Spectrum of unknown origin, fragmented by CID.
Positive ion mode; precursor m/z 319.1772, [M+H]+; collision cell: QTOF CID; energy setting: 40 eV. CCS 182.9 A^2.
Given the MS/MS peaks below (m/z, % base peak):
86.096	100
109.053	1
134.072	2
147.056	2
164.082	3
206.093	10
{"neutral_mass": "318.1692", "precursor_ion": "C16H23N4O3+", "fragments": "206.093 C10H12N3O2+; 86.096 C5H12N+", "formula": "C16H22N4O3", "rdbe": "8", "groups": "amide; tertiary amine; benzene ring", "smiles": "Cc1nc(COc2ccc(NC(=O)CN(C)C(C)C)cc2)no1"}
